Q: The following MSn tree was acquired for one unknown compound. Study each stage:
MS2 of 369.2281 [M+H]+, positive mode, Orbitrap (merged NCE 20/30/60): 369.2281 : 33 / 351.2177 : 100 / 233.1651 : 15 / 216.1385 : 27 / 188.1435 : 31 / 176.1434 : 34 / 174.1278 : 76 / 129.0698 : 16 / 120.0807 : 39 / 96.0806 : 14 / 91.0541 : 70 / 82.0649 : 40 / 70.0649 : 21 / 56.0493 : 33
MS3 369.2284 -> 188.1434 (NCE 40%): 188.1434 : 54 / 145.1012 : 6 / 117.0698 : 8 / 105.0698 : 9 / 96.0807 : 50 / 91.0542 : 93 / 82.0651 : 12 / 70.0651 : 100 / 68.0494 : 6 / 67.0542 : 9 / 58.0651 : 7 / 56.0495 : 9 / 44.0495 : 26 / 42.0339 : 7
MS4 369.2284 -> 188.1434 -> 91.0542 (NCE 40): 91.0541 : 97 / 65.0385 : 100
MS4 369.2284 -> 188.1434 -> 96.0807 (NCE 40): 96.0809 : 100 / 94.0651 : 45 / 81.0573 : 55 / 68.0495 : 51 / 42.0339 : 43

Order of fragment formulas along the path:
C21H29N4O2+ -(C8H11N3O2)-> C13H18N+ -(C6H11N)-> C7H7+
C21H29N4O2+ -(C8H11N3O2)-> C13H18N+ -(C7H8)-> C6H10N+
formula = C21H28N4O2
smiles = O=C(Cn1cc(CC2(O)CCC2)nn1)N1CCC(Cc2ccccc2)CC1
